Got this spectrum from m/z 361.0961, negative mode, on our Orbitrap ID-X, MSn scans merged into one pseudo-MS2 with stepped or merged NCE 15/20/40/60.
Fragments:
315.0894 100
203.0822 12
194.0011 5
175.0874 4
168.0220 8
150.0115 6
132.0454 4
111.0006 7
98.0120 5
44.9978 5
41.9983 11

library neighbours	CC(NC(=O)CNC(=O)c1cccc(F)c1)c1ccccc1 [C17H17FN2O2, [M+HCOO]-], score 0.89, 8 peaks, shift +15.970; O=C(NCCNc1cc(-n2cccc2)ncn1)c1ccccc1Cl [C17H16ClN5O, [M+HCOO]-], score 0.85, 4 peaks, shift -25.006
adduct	[M+HCOO]-
neutral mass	316.0979
formula	C17H17ClN2O2
fragments	315.0894 C17H16ClN2O2-; 203.0822 C11H11N2O2-; 168.0220 C8H7ClNO-; 111.0006 C6H4Cl-; 41.9983 CNO-
diagnostic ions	41.9983 = cyanate
groups	amide, benzene ring, aryl chloride
smiles	c1ccc(C(C)NC(=O)CNC(=O)c2cccc(Cl)c2)cc1
